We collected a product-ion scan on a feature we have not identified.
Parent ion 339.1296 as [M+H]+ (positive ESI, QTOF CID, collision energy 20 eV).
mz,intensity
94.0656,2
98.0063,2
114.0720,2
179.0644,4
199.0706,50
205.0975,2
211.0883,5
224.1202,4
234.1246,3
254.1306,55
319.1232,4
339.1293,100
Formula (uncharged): C15H19FN4O2S. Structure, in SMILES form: CN(CC1CC(F)CN1Cc1nccs1)C(=O)c1cc(C)on1.
